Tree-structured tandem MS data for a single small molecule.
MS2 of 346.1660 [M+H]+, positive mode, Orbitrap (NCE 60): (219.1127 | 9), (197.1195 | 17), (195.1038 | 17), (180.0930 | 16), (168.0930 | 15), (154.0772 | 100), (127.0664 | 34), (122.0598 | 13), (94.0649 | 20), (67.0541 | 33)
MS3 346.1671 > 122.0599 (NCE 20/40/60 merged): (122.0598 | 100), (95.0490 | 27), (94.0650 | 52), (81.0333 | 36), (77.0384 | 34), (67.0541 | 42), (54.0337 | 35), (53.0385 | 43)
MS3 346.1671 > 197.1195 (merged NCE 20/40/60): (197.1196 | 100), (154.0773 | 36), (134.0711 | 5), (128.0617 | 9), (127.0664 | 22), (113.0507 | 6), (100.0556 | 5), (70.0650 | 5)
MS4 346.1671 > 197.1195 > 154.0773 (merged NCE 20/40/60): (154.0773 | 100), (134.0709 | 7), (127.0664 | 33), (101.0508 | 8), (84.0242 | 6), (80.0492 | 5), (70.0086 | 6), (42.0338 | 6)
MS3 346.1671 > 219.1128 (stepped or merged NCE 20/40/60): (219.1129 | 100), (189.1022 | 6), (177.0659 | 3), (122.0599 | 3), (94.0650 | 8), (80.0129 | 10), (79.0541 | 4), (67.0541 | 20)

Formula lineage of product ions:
C17H21FN5O2+ -(C10H13FN4O)-> C7H8NO+
C17H21FN5O2+ -(C8H7NO2)-> C9H14FN4+ -(C2H5N)-> C7H9FN3+
C17H21FN5O2+ -(C5H6FN3)-> C12H15N2O2+
- Formula: C17H20FN5O2
- Please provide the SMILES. C1CCc2noc(C(=O)N3CCN(c4ncnc(C)c4F)CC3)c2C1
